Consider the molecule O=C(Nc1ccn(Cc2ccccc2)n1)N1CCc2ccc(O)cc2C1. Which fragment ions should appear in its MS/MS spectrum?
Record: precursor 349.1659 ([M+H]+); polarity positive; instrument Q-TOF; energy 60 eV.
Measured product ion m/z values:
ABUNDANT (> 30 %):
91.0546
LESS ABUNDANT (5–30 %):
77.0387,103.0545,105.0702,121.0652
LOW ABUNDANCE (≤ 5 %):
65.0386,79.0540,93.0700,130.0658,133.0652,150.0923,158.0604
Collision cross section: 191.4
